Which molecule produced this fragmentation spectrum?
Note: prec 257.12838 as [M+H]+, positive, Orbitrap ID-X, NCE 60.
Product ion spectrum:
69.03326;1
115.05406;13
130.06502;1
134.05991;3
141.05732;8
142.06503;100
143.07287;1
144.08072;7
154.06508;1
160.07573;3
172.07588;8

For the [M+H]+ case the neutral comes to 257.12838 - 1.0073 = 256.1211 Da.
Mass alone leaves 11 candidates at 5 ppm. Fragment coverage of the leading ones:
C15H16N2O2 -0.3 ppm, 100%
C6H18FN6O2P -0.7 ppm, 94%
C7H18ClFN6O -1.4 ppm, 7%
C10H17ClN6 +3.1 ppm, 8%
Best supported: C15H16N2O2, mass error -0.3 ppm, RDBE 9.
Identify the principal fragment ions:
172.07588 C11H10NO+, loss of C4H7NO
160.07573 C10H10NO+, loss of C5H7NO
144.08072 C10H10N+, loss of C5H7NO2
142.06503 C10H8N+, loss of C5H9NO2
141.05732 C10H7N+, loss of C5H10NO2
Interpreted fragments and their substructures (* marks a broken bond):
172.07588 *Cc1c(OC)ccc2cccnc12
160.07573 *c1c(OC)ccc2cccnc12
144.08072 *Cc1c(*)ccc2cccnc12
142.06503 *Cc1c(*)ccc2cccnc12
Record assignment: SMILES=C(=O)(NCc1c(OC)ccc2cccnc12)C1CC1; formula=C15H16N2O2
